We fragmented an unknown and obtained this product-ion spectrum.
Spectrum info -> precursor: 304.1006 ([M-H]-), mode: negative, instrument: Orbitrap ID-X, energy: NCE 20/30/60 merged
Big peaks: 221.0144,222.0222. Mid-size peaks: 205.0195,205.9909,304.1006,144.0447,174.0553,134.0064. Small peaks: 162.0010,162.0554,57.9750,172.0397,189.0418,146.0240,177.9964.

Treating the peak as [M-H]- leaves a neutral of 304.1006 + 1.0073 = 305.1079 Da.
Of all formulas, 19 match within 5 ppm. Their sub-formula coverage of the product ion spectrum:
C14H21F2NS2 -1.5 ppm, 80%
C16H19NO3S -2.3 ppm, 99%
C10H18F3NO6 -2.4 ppm, 90%
C7H21FN5O3PS -2.6 ppm, 88%
C9H19N7OS2 -4.5 ppm, 88%
Fragment-based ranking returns C16H19NO3S; error = -2.3 ppm, RDBE = 8.
Breaking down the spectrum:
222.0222 C10H8NO3S-, loss of C6H10
221.0144 C10H7NO3S-, loss of C6H11
205.9909 C9H4NO3S-, loss of C7H14
205.0195 C10H7NO2S-, loss of C6H11O
174.0553 C10H8NO2-, loss of C6H10OS
162.0010 C8H4NOS-, loss of C8H14O2
144.0447 C9H6NO-, loss of C7H12O2S
Fragment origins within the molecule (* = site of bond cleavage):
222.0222 *[S+]([O-])c1c(O)c2ccccc2n(C)c1=O
221.0144 *[S+]([O-])c1c(O)c2ccccc2n(C)c1=O
205.9909 *n1c(=O)c([S+](*)[O-])c(O)c2ccccc21
205.0195 *c1c([S+](*)[O-])c(=O)n(C)c2ccccc12
Identified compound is 3-(cyclohexylsulfinyl)-4-hydroxy-1-methyl-2(1H)-quinolinone; C16H19NO3S; Cn1c(=O)c([S+]([O-])C2CCCCC2)c(O)c2ccccc21
